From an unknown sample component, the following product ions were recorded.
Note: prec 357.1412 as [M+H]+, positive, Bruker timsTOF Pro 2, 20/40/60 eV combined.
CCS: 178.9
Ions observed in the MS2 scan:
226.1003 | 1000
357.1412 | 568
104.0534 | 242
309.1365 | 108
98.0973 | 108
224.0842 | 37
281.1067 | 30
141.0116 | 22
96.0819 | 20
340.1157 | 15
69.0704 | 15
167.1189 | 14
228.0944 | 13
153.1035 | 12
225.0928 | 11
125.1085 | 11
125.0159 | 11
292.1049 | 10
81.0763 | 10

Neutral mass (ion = [M+H]+): 357.1412 - 1.0073 = 356.1339 Da.
Of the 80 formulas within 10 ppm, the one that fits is C17H25ClN2O2S (+3.9 ppm, RDBE 6).
Peak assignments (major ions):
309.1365 C16H22ClN2O2+, loss of methanethiol (CH4S)
226.1003 C12H17ClNO+, loss of C5H9NOS
224.0842 C12H15ClNO+, loss of C5H11NOS
104.0534 C4H10NS+, loss of C13H16ClNO2
98.0973 C6H12N+, loss of C11H14ClNO2S
Observed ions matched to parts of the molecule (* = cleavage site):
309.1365 *CCC(N)C(=O)N1CCCC(COc2ccccc2Cl)C1
226.1003 *N1CCCC(COc2ccccc2Cl)C1
224.0842 *N1CCCC(COc2ccccc2Cl)C1
104.0534 *C(N)CCSC
Compound: CSCCC(N)C(=O)N1CCCC(COc2ccccc2Cl)C1; Formula: C17H25ClN2O2S
